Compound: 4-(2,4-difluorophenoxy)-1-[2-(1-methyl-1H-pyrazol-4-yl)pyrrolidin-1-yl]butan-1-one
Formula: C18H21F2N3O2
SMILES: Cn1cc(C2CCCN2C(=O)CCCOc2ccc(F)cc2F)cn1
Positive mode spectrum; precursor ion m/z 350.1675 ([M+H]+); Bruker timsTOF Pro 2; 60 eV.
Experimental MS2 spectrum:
```
70.0669;64 C4H8N+
93.0585;34
94.0658;50
95.0613;78
129.0155;30 C6H3F2O+
133.0767;30
135.0923;100
143.0311;36 C7H5F2O+
```
CCS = 183.0
